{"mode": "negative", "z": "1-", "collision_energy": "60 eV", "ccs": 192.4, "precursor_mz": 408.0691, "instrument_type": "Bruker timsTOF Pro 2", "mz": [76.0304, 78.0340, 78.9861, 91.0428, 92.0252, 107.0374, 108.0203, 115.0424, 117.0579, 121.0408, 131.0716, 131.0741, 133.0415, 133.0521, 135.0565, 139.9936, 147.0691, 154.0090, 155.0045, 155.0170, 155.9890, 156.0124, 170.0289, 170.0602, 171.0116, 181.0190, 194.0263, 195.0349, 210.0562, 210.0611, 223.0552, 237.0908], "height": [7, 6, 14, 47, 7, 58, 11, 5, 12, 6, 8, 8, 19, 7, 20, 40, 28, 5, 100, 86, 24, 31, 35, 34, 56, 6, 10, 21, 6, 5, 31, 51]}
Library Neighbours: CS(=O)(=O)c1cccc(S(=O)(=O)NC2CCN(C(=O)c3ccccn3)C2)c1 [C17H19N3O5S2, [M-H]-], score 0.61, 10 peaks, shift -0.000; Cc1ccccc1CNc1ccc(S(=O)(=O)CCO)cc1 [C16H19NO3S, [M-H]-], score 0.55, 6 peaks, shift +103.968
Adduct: [M-H]-
Neutral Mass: 409.0766
Formula: C17H19N3O5S2
Groups: amide; sulfone; sulfonamide; benzene ring; pyridine; pyrrolidine
Smiles: CS(=O)(=O)c1ccc(S(=O)(=O)NC2CCN(C(=O)c3ccccn3)C2)cc1
